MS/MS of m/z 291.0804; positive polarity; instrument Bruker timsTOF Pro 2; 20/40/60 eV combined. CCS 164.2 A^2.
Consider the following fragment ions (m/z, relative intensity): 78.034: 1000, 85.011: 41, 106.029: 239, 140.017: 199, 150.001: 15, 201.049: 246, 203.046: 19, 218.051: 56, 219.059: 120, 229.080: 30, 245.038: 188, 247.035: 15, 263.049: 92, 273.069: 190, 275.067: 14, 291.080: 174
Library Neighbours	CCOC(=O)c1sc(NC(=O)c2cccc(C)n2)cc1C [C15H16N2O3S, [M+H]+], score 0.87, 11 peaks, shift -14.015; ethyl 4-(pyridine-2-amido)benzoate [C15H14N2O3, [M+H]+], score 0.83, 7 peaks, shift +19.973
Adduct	[M+H]+
Neutral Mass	290.0725
Formula	C14H14N2O3S
Smiles	CCOC(=O)c1sc(NC(=O)c2ccccn2)cc1C
